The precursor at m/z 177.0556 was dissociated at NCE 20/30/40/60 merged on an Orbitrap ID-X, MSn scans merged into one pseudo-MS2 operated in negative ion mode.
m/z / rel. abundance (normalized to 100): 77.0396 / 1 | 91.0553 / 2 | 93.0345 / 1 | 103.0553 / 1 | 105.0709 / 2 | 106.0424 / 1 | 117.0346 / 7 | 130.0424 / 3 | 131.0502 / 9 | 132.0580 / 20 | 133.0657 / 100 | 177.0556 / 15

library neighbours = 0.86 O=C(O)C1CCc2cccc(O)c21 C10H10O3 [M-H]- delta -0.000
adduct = [M-H]-
formula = C10H10O3
class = Benzofurans / Benzofuranones
np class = Polyketides; Cyclic polyketides
groups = lactone, phenol, benzene ring
smiles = C1(=O)OC(CC)c2ccc(O)cc21
name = 3-ethyl-6-hydroxyphthalide
reported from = Curvularia lunata
